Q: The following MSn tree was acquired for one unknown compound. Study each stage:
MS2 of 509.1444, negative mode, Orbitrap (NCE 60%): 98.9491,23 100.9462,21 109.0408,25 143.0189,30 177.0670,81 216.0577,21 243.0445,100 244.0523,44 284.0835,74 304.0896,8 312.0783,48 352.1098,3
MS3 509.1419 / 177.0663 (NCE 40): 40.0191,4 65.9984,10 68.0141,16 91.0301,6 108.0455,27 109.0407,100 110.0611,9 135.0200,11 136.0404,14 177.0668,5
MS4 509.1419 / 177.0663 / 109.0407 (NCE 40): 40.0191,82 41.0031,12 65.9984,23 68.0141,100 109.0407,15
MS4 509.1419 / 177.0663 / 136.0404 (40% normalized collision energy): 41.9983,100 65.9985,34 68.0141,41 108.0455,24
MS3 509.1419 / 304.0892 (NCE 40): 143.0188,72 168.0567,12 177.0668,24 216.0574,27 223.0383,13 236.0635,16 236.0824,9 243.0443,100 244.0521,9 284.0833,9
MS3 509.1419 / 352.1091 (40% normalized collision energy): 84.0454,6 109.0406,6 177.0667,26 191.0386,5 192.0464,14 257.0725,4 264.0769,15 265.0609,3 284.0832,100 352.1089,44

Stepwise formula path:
C26H20F3N4O4-, minus C17H11F3N2O2 gives C9H9N2O2-, minus C4H4O gives C5H5N2O-
C26H20F3N4O4-, minus C17H11F3N2O2 gives C9H9N2O2-, minus C2H3N gives C7H6NO2-
C26H20F3N4O4-, minus C8H9F2NO3 gives C18H11FN3O-
Precursor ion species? [M-H]-. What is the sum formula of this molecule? C26H21F3N4O4. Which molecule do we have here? Altiratinib. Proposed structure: O=C(Nc1cc(Oc2cc(F)c(NC(=O)C3(C(=O)Nc4ccc(F)cc4)CC3)cc2F)ccn1)C1CC1.
